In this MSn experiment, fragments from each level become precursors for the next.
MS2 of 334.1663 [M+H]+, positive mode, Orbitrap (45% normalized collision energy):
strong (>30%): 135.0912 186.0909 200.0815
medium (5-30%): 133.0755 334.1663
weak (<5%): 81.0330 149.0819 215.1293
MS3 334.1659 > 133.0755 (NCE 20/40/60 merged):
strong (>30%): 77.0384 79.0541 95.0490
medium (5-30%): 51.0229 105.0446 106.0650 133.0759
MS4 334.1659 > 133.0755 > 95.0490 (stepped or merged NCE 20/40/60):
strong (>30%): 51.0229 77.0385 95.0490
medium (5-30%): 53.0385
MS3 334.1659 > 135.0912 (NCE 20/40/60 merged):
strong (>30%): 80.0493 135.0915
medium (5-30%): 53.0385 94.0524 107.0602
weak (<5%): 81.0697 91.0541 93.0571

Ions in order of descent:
C19H20N5O+ -(C11H11N3O)-> C8H9N2+
C19H20N5O+ -(C11H9N3O)-> C8H11N2+
Predicted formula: C19H19N5O
Give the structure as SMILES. n1(-c2ccccc2)nc(C)cc1NC(=O)c1ncnc2c1CCCC2
